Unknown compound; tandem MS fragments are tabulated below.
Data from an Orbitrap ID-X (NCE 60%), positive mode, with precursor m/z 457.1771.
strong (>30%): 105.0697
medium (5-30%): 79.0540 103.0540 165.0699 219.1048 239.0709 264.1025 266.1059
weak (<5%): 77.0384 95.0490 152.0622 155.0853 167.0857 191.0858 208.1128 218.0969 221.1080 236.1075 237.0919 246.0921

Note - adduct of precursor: [M+H]+. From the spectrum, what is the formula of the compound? C27H24N2O5. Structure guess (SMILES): N(C(=O)OC(C)c1ccccc1)c1c(C)noc1-c1ccc(-c2ccc(CC(=O)O)cc2)cc1.
